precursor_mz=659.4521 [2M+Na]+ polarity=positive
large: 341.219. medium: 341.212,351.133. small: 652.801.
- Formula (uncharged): C19H30N2O2
- MS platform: Bruker timsTOF Pro 2
- CE: 20 eV
- Collision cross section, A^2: 258.5
